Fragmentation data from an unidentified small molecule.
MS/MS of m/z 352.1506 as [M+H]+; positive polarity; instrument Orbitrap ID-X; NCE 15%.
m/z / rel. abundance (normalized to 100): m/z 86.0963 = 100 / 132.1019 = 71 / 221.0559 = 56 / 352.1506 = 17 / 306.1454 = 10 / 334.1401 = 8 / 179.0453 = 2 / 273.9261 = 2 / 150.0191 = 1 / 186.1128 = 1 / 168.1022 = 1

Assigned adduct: [M+H]+. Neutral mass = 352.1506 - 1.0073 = 351.1433 Da.
Considering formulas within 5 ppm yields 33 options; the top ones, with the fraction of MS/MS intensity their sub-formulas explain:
C15H27FNO3PS 0.0 ppm, 99%
C16H27ClFNO2S -0.5 ppm, 97%
C16H21N3O6 +0.8 ppm, 99%
C14H23F2N3O3S +1.4 ppm, 98%
C11H24F3N3O4S -1.8 ppm, 72%
Coverage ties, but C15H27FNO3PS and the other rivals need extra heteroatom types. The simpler C16H21N3O6 is right (+0.8 ppm; RDBE 8).
Annotated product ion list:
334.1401 C16H20N3O5+, loss of water (H2O)
306.1454 C15H20N3O4+, loss of formic acid (or H2O + CO) (CH2O2)
221.0559 C10H9N2O4+, loss of C6H13NO2
132.1019 C6H14NO2+, loss of C10H8N2O4
86.0963 C5H12N+, loss of C11H10N2O6; leucine/isoleucine immonium
Fragments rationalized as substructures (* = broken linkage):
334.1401 *C(=O)C(CC(C)C)NC(=O)CCNC(=O)c1ccc([N+](=O)[O-])cc1
306.1454 *C(CC(C)C)NC(=O)CCNC(=O)c1ccc([N+](=O)[O-])cc1
221.0559 *C(=O)CCNC(=O)c1ccc([N+](=O)[O-])cc1
132.1019 *NC(CC(C)C)C(=O)O
Identified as CC(C)CC(NC(=O)CCNC(=O)c1ccc([N+](=O)[O-])cc1)C(=O)O (molecular formula C16H21N3O6).
Mirror-image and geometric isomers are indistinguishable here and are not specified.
